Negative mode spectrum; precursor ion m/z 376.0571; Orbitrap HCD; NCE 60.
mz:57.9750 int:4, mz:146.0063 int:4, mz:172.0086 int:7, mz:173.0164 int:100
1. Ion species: [M-H]-
2. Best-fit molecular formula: C17H13F2N3O3S
3. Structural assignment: Cc1cc(C(F)F)nc2sc(C(=O)Nc3ccc4c(c3)OCO4)c(N)c12
